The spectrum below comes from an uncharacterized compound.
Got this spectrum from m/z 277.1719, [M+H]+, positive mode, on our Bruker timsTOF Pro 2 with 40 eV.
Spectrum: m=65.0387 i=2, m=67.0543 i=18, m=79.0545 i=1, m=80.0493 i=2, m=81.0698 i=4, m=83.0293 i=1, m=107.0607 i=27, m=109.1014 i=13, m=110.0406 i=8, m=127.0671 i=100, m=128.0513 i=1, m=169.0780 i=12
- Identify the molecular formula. C16H21FN2O
- What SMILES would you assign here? CC(=O)Nc1cc(NC2CCC3CCCC32)ccc1F
